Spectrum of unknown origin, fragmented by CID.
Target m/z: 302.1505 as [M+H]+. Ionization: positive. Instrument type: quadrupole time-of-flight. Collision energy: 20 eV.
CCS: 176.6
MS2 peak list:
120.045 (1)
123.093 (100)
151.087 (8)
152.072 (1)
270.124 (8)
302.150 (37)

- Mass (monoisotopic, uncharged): 301.1426
- What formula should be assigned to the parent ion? C16H20N3O3+
- Which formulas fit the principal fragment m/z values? 270.124 C15H16N3O2+, 151.087 C8H11N2O+, 123.093 C7H11N2+
- Which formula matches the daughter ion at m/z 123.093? C7H11N2+
- Precursor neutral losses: CH4O (methanol) to 270.124
- Neutral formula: C16H19N3O3
- Hydrogen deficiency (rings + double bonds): 9
- Please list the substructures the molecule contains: ester; amide; methoxy; benzene ring; pyrazole
- Report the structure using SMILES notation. COC(=O)c1ccccc1NC(=O)Cc1c(C)nn(C)c1C
